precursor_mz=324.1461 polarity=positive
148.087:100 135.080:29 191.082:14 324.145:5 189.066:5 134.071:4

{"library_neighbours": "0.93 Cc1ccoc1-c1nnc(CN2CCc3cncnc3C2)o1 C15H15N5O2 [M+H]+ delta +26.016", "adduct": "[M+H]+", "candidate_formulas": "C17H17N5O2 (+1.9 ppm), C12H15F2N9 (-9.4 ppm), C15H16F3N5 (+9.4 ppm), C15H27Cl2NO2 (-9.5 ppm); 34 CHNOPSFCl formulas within 10 ppm", "formula": "C17H17N5O2", "groups": "methoxy, tertiary amine, benzene ring, pyrimidine", "smiles": "c1(-c2ccc(OC)cc2)nnc(CN2CCc3cncnc3C2)o1", "name": "2-(4-methoxyphenyl)-5-({5H,6H,7H,8H-pyrido[3,4-d]pyrimidin-7-yl}methyl)-1,3,4-oxadiazole", "instrument": "Bruker timsTOF Pro 2", "collision_energy": "20 eV", "ccs": "181.5"}
